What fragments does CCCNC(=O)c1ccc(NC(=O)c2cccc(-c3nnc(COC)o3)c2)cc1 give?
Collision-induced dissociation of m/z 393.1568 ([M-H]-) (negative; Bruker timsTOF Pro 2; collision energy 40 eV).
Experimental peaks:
393.1595|8 "C21H21N4O4-"
306.1250|100
203.0826|45 "C11H11N2O2-"
189.0667|4 "C10H9N2O2-"
118.0302|26 "C7H4NO-"
102.0355|13 "C7H4N-"
CCS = 212.3
